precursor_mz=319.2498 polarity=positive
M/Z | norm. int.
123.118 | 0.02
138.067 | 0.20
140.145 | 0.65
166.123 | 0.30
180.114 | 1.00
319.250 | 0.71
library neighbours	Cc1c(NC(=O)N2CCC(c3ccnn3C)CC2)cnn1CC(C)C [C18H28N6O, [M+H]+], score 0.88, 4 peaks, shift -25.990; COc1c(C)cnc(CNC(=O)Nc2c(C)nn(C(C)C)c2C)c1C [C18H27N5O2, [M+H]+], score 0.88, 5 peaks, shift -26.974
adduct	[M+H]+
formula	C18H30N4O
fragments	180.114 C9H14N3O+, 166.123 C10H16NO+, 140.145 C9H18N+, 138.067 C6H8N3O+
rdbe	6
groups	urea, pyrrolidine, pyrazole
smiles	CC1CC2CCCCC2N1C(=O)NCCc1ccn(C(C)C)n1
instrument	Bruker timsTOF Pro 2
collision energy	20 eV
ccs	180.5
